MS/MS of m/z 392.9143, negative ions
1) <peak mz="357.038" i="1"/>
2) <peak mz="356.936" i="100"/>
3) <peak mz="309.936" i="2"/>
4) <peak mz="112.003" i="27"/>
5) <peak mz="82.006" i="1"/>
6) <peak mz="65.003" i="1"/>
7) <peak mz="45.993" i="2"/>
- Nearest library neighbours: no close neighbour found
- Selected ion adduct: [M+Cl]-
- Formula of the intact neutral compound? C11H7IN2O4
- SMILES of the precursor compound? O=C(Nc1ccc(I)cc1)c1ccc([N+](=O)[O-])o1
- MS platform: Orbitrap ID-X
- Which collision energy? NCE 20%
